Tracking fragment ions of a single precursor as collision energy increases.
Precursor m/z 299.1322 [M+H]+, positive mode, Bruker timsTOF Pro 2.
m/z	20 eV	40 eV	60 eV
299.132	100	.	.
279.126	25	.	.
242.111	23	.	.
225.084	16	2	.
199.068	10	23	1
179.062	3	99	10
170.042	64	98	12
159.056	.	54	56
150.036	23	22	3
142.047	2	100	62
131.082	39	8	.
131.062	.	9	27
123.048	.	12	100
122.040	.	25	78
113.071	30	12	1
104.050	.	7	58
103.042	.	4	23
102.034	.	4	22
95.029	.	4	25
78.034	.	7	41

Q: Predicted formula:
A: C13H16F2N4O2
Q: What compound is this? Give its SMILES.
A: CNC(=O)NC1CN(C(=O)c2ccc(C(C)(F)F)nc2)C1
Q: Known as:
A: 1-{1-[6-(1,1-difluoroethyl)pyridine-3-carbonyl]azetidin-3-yl}-3-methylurea
